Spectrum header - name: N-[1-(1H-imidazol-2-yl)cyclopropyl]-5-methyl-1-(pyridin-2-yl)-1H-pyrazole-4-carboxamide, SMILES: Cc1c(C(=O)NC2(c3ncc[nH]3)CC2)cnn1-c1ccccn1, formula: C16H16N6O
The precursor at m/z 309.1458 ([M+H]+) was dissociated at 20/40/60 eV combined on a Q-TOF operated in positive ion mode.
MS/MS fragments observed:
**STRONG [> 30 %]** 186.0668 [C10H8N3O+]
**MEDIUM [5–30 %]** 78.0338 [C5H4N+] / 145.0399 [C8H5N2O+] / 309.1463 [C16H17N6O+]
**WEAK [≤ 5 %]** 107.0606 [C6H7N2+] / 131.0606 / 291.1352 [C16H15N6+]
